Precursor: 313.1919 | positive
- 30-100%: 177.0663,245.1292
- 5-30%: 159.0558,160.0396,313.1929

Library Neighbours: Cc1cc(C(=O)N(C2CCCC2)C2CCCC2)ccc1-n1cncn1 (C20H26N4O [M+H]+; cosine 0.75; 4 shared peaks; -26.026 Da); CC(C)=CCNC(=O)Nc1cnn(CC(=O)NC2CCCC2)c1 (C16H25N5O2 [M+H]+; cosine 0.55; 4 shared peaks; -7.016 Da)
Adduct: [M+H]+
Candidate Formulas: C19H24N2O2 (+2.7 ppm), C9H25FN8OS (-3.1 ppm), C16H28ClF3 (+4.7 ppm), C15H30ClFO3 (-6.8 ppm); 25 CHNOPSFCl formulas within 10 ppm
Formula: C19H24N2O2
Smiles: O=C(Cc1noc2ccccc12)N(C1CCCC1)C1CCCC1
Instrument: Bruker timsTOF Pro 2
Collision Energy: 20 eV
Ccs: 178.2
